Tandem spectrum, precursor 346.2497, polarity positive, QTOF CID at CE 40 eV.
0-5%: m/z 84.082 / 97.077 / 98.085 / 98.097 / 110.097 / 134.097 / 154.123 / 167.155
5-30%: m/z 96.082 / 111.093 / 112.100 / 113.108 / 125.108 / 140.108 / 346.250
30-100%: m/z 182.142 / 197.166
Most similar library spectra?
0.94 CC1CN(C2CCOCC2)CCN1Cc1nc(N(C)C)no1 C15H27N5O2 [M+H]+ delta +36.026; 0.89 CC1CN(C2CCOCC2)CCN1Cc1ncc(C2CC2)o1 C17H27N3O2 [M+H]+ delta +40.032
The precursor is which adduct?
[M+H]+
Formula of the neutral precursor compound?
C20H31N3O2
Q: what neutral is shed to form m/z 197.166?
C9H11NO
Compound:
N-(3-ethylphenyl)-2-[(2R)-2-methyl-4-(oxan-4-yl)piperazin-1-yl]acetamide
Write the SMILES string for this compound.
CCc1cccc(NC(=O)CN2CCN(C3CCOCC3)CC2C)c1
